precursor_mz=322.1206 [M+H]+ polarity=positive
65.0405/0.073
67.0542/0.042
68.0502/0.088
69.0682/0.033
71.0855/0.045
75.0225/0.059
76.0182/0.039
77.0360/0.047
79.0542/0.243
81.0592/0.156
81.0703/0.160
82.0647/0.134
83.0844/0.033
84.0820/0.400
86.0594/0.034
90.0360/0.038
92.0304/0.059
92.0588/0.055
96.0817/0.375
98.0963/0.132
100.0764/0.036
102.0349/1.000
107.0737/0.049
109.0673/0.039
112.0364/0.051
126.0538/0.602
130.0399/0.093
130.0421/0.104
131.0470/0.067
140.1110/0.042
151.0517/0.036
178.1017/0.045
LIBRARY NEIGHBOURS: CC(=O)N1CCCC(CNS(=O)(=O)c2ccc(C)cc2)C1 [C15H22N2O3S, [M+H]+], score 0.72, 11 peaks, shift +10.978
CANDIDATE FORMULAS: C11H21ClN5O2P (+3.7 ppm), C15H19N3O3S (-4.3 ppm), C15H17ClFN5 (-7.2 ppm), C8H21FN3O7P (+10.0 ppm); 52 CHNOPSFCl formulas within 10 ppm
FORMULA: C15H19N3O3S
PRECURSOR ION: C15H20N3O3S+
FRAGMENTS: 102.0349 C7H4N+, 98.0963 C6H12N+, 96.0817 C6H10N+, 84.0820 C5H10N+, 82.0647 C5H8N+, 81.0703 C6H9+, 79.0542 C6H7+, 68.0502 C4H6N+
GROUPS: amide, nitrile, sulfonamide, benzene ring
SMILES: c1cc(S(=O)(=O)NC2(C(=O)NC)CCCCC2)ccc1C#N
INSTRUMENT: Bruker timsTOF Pro 2
COLLISION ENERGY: 60 eV
CCS: 174.7
